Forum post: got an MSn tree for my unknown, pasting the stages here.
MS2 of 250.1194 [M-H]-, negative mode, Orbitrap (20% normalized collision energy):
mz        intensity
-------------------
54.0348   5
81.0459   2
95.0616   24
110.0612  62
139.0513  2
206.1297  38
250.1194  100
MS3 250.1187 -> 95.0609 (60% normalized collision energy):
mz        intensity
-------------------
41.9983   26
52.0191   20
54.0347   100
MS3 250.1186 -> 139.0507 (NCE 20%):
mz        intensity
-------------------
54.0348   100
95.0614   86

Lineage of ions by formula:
C12H16N3O3- -(C7H9NO3)-> C5H7N2-
Question: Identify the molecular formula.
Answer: C12H17N3O3
Question: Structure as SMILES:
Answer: Cc1cc(C(=O)N2CCCCC2C(=O)O)n(C)n1
